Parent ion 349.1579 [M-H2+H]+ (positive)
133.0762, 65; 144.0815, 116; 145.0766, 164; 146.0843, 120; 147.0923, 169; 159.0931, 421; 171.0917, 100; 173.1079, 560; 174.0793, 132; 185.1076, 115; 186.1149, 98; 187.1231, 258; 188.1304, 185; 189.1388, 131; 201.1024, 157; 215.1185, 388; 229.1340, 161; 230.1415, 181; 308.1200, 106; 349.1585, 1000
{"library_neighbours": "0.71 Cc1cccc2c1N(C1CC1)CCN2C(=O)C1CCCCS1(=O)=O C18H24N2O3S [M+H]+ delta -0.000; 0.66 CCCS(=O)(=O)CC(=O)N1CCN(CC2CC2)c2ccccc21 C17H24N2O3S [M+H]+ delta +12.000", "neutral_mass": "350.1664", "candidate_formulas": "C10H22N8O6 (+0.1 ppm), C18H26N2O3S (-0.4 ppm), C16H20F2N6O (-1.1 ppm); 54 CHNOPSFCl formulas within 10 ppm", "formula": "C18H26N2O3S", "rdbe": "7", "groups": "amide; sulfone; aniline nitrogen; benzene ring", "smiles": "C(C(C)C)S(=O)(=O)CC(=O)N1CCN(C2CC2)c2c(C)cccc21", "name": "1-(4-cyclopropyl-5-methyl-1,2,3,4-tetrahydroquinoxalin-1-yl)-2-(2-methylpropanesulfonyl)ethan-1-one", "instrument": "Bruker timsTOF Pro 2", "collision_energy": "20/40/60 eV combined", "ccs": "176.8"}
